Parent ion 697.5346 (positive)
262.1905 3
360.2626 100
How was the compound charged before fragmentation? [2M+Na]+. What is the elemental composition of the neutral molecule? C19H35N3O2. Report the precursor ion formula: C38H70N6NaO4+. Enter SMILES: C(C(=O)N1CCC(N2CCN(C(C)C)CC2)C1)C1(O)CCCCC1. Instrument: Bruker timsTOF Pro 2. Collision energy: 60 eV. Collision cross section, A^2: 283.2.
